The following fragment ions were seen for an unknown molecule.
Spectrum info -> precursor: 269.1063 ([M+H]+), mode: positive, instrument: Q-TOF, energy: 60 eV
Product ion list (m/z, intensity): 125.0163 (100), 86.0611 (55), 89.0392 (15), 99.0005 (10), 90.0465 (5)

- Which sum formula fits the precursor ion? C13H18ClN2O2+
- Do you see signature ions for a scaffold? 125.0163 = chlorobenzyl
- Determine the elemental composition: C13H17ClN2O2
- Rings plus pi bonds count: 6
- What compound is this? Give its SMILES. CN(Cc1ccccc1Cl)C(=O)C1COCCN1
